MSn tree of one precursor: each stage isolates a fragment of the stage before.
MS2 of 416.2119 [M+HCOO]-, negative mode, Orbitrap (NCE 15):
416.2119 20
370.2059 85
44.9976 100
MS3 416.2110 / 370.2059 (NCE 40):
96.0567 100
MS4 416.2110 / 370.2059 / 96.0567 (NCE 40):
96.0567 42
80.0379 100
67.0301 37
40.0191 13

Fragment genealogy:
C18H28F2N5O4-, minus CH2O2 gives C17H26F2N5O2-, minus C13H20F2N2O2 gives C4H6N3-
Question: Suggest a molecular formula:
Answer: C17H27F2N5O2
Question: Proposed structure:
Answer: O=C(NCc1nccn1C(F)F)NCC1(N2CCOCC2)CCCCC1
